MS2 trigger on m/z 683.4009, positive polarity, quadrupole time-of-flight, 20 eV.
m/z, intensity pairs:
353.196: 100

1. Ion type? [2M+Na]+
2. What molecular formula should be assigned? C18H26N4O2
